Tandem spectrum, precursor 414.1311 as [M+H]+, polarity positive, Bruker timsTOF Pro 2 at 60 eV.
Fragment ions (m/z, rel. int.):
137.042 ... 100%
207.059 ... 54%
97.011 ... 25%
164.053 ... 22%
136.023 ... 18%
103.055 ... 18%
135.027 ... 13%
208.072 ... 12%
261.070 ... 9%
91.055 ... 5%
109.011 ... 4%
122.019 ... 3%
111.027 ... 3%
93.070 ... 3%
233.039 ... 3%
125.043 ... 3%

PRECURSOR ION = C21H24N3O2S2+
FORMULA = C21H23N3O2S2
SMILES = n1(CCC(=O)N2CCc3sccc3C2C)cnc2sc3c(c2c1=O)CCCC3
